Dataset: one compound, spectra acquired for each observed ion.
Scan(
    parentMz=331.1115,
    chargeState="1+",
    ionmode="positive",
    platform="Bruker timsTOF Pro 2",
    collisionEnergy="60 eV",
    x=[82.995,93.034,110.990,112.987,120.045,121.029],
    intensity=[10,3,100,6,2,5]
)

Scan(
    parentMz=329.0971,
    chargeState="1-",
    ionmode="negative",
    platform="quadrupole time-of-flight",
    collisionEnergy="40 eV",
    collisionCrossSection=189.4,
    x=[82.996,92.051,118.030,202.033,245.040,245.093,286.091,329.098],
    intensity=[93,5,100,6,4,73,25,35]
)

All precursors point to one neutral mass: 330.1042 from 331.1115 as [M+H]+, 330.1044 from 329.0971 as [M-H]-.
{"formula": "C17H18N2O3S", "fragments": "from the [M-H]- precursor, 286.091 C16H16NO2S-; 245.093 C13H13N2O3-; 202.033 C11H8NOS-; 118.030 C7H4NO-; 82.996 C4H3S-", "smiles": "O=C(Nc1ccc(C(=O)NC2CCOCC2)cc1)c1ccsc1"}
